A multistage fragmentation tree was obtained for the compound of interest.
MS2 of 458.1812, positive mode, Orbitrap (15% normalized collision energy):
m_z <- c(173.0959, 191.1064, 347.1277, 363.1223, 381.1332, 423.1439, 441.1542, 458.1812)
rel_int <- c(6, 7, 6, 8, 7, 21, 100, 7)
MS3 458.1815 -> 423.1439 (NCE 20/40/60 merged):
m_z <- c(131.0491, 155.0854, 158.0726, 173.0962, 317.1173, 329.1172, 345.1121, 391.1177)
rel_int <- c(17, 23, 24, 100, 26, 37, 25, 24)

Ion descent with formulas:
C24H28NO8+ -(H5NO)-> C24H23O7+
adduct	[M+NH4]+
formula	C24H24O8
class	Lipids and lipid-like molecules > Fatty Acyls > Fatty acid esters
smiles	COC(=O)C1(Cc2ccc(O)c(CC3OC3(C)C)c2)OC(=O)C(O)=C1c1ccc(O)cc1
name	Butyrolactone III
reported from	Aspergillus terreus
